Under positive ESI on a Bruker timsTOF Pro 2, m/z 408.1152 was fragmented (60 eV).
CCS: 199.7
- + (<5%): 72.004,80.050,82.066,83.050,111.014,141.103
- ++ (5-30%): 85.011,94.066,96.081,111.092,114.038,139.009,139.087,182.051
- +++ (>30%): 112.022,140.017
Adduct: [M+H]+
Formula: C19H22ClN3O3S
Fragments: 140.017 C6H6NOS+; 112.022 C5H6NS+; 111.092 C6H11N2+
Name: 4-{2-[(4-chlorophenoxy)methyl]-4-methyl-1,3-thiazole-5-carbonyl}-3-(propan-2-yl)piperazin-2-one
Smiles: Cc1nc(COc2ccc(Cl)cc2)sc1C(=O)N1CCNC(=O)C1C(C)C
